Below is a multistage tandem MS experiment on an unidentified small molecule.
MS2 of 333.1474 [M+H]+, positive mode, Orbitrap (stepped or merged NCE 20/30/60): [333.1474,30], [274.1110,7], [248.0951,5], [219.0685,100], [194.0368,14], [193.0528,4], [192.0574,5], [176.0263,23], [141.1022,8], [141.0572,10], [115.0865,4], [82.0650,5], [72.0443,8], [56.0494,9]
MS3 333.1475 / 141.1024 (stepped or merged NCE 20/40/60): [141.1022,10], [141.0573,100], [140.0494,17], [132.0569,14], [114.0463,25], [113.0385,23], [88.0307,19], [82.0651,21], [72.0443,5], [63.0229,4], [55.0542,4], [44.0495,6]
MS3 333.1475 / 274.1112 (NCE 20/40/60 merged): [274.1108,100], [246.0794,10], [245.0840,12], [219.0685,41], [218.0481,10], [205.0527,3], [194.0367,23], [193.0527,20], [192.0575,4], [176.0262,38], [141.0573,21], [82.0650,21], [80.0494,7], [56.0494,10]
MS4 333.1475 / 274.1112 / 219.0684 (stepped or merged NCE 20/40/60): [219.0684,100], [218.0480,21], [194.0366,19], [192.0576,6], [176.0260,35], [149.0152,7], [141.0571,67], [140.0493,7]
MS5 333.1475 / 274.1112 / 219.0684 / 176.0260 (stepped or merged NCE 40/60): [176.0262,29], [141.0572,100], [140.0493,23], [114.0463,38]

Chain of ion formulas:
C17H22ClN4O+, minus C10H9ClN2 gives C7H13N2O+
C17H22ClN4O+, minus C2H5NO gives C15H17ClN3+, minus C3H5N gives C12H12ClN2+, minus C2H5N gives C10H7ClN+
formula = C17H21ClN4O
smiles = Cc1c(Cl)ccc2ccc(N3CCN(CC(=O)NC)CC3)nc12
